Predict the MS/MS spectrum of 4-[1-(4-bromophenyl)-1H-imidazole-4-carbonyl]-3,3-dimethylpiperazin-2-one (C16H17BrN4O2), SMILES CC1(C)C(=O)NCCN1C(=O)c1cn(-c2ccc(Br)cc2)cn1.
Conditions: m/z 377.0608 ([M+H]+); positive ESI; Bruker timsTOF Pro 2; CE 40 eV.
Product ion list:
| m/z | rel. int. | ion |
|---|---|---|
| 69.0334 | 40 | C4H5O+ |
| 112.0763 | 283 | C6H10NO+ |
| 142.0536 | 58 | C9H6N2+ |
| 170.0476 | 84 | C10H6N2O+ |
| 247.9834 | 207 | C10H7BrN3+ |
| 248.9665 | 999 | C10H6BrN2O+ |
| 291.0216 | 71 | C12H12BrN4+ |
| 292.0090 | 342 | C12H11BrN3O+ |
| 293.0236 | 94 |  |
CCS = 187.1
